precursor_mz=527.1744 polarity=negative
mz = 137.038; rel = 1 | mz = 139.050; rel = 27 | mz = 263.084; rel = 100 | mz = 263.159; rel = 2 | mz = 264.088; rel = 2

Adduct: [2M-H]-
Formula: C13H13FN2O3
Precursor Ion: C26H25F2N4O6-
Fragments: 263.084 C13H12FN2O3-, 139.050 C6H7N2O2-
Smiles: O=C1NC2(CC2)C(=O)NC1Cc1ccc(O)c(F)c1
Instrument: Bruker timsTOF Pro 2
Collision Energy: 40 eV
Ccs: 202.1
